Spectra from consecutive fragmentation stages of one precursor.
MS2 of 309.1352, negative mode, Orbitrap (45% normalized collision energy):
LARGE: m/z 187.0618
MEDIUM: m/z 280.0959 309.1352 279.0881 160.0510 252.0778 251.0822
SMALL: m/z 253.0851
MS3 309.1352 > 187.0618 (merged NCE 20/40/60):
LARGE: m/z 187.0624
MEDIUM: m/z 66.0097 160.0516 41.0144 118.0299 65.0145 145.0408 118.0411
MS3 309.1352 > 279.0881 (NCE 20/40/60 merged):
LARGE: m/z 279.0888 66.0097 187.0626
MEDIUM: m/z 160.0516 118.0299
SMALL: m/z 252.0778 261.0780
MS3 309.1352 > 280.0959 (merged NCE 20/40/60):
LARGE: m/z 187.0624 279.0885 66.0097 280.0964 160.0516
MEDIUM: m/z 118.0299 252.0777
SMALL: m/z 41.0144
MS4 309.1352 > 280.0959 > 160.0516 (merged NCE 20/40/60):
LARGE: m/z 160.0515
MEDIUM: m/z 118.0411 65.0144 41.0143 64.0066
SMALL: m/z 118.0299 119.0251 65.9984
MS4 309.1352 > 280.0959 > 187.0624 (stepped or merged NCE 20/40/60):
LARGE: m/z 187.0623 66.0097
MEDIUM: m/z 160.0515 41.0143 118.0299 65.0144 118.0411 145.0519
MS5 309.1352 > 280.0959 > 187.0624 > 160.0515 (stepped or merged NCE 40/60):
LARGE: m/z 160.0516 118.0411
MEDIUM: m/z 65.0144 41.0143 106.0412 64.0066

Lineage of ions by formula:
C17H17N4O2- -(C8H10O)-> C9H7N4O-
C17H17N4O2- -(C2H6)-> C15H11N4O2-
C17H17N4O2- -(C2H5)-> C15H12N4O2- -(C7H6NO)-> C8H6N3O-
C17H17N4O2- -(C2H5)-> C15H12N4O2- -(C6H5O)-> C9H7N4O- -(CHN)-> C8H6N3O-
adduct	[M-H]-
formula	C17H18N4O2
smiles	CCOc1ccc(C2C3=C(CCCC3=O)Nc3ncnn32)cc1
